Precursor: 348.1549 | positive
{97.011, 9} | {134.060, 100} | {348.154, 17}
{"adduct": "[M+H]+", "neutral_mass": "347.1468", "formula": "C18H22FN3OS", "rdbe": "9", "smiles": "O=C(CCc1ccccn1)NCC1CC(F)CN1Cc1cccs1", "instrument": "Bruker timsTOF Pro 2", "collision_energy": "20 eV", "ccs": "179.7"}
